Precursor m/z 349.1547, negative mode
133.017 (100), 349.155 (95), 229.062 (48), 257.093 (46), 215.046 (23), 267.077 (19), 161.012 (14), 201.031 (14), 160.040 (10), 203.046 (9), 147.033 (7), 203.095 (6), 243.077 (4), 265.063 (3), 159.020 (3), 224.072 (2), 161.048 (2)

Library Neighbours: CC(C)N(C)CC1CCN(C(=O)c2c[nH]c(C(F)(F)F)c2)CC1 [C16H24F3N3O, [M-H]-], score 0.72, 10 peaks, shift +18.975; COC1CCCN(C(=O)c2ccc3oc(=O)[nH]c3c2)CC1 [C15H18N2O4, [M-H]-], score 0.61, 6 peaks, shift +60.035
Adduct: [M-H]-
Candidate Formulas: C21H22N2O3 (-3.0 ppm), C15H27ClF4O2 (-4.6 ppm), C16H30O4S2 (+9.8 ppm); 53 CHNOPSFCl formulas within 10 ppm
Formula: C21H22N2O3
Neutral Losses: C7H8 (toluene) to 257.093
Smiles: C1CCC(N(Cc2ccccc2)C(=O)c2ccc3oc(=O)[nH]c3c2)CC1
Instrument: Bruker timsTOF Pro 2
Collision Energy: 40 eV
Ccs: 192.8
